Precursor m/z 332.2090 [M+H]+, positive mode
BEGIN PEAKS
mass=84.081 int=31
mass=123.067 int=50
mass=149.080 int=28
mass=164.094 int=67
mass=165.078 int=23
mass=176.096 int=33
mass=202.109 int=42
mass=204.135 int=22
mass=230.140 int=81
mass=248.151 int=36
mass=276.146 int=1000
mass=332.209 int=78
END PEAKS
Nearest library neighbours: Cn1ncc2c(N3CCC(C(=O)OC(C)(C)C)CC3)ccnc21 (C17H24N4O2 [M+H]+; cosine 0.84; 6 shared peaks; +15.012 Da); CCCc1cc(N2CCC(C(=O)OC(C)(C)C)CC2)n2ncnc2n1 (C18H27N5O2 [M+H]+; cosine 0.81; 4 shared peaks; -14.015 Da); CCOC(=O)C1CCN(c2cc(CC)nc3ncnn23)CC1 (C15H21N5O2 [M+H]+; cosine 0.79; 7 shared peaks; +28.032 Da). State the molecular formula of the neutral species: C17H25N5O2. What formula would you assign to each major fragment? 276.146 C13H18N5O2+; 230.140 C12H16N5+; 164.094 C7H10N5+. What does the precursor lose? C4H8 (butene) to 276.146. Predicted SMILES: CCc1cc(N2CCCCC2C(=O)OC(C)(C)C)n2ncnc2n1. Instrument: Bruker timsTOF Pro 2. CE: stepped 20/40/60 eV. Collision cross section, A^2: 182.0.
